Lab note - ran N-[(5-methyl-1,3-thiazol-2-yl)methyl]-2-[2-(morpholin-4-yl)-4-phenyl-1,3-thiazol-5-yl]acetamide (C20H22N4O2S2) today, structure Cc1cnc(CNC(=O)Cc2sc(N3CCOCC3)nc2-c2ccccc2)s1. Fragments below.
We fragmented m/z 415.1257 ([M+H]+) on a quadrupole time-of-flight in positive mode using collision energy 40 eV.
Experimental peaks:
strong (>30%): 259.0904 [C14H15N2OS+]
medium (5-30%): 112.0219 [C5H6NS+] 147.0267 261.0887 287.0854 [C15H15N2O2S+]
weak (<5%): 243.0589 [C13H11N2OS+]
Ion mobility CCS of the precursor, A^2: 209.8
